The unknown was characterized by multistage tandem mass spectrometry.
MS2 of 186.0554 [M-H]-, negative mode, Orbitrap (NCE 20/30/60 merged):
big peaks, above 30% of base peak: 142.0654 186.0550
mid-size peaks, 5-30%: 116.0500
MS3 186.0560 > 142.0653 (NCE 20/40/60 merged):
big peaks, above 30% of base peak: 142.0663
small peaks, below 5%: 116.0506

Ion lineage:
C11H8NO2- -(CO2)-> C10H8N-
{"formula": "C11H9NO2", "class": "Organoheterocyclic compounds / Indoles and derivatives", "name": "3-Indoleacrylic acid", "smiles": "O=C(O)C=Cc1c[nH]c2ccccc12"}
